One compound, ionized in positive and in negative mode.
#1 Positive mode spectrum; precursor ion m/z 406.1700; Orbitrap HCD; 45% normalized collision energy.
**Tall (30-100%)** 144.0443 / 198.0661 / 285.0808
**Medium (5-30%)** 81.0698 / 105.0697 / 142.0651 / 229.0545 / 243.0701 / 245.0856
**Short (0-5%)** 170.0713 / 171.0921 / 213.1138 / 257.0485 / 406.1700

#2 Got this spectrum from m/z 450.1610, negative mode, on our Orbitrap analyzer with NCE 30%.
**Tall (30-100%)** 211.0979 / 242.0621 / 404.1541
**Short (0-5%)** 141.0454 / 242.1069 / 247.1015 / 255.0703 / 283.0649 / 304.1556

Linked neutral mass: 405.1627 from 406.1700 as [M+H]+; 405.1628 from 450.1610 as [M+HCOO]-
formula	C22H23N5OS
fragments	from the [M+HCOO]- precursor, 404.1541 C22H22N5OS-; 283.0649 C14H11N4OS-; 211.0979 C12H11N4-
smiles	CCn1c(SCC(=O)NCCc2ccccc2)nnc1-c1c[nH]c2ccccc12
